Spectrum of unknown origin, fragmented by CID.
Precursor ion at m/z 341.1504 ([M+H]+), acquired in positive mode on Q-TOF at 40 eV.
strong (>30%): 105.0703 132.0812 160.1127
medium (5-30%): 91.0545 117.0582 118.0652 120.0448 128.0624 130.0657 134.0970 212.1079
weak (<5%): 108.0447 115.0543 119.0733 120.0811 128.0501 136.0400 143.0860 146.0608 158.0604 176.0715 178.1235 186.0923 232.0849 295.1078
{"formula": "C19H20N2O4", "groups": "amide, phenol, carbamate, benzene ring", "smiles": "O=C(Nc1ccccc1O)C(Cc1ccccc1)N1CCCOC1=O"}
